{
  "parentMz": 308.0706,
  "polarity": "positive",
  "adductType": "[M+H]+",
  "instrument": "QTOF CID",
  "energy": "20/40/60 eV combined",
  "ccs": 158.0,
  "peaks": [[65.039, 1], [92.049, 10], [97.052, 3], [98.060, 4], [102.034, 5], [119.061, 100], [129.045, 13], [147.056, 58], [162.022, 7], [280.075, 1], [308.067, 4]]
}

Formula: C13H13N3O4S
Smiles: Cc1noc(C)c1S(=O)(=O)N1CC(=O)Nc2ccccc21
